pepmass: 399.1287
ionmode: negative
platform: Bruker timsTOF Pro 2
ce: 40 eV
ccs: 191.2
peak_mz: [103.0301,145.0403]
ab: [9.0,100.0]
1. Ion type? [M+HCOO]-
2. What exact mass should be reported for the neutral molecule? 354.1304
3. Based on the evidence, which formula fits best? C16H17F3N4O2
4. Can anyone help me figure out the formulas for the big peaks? 145.0403 C8H5N2O-; 103.0301 C6H3N2-
5. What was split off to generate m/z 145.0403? C9H13F3N2O3
6. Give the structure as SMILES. c1cc(-c2cc(C(=O)NC3CCN(CC(F)(F)F)CC3)no2)ccn1
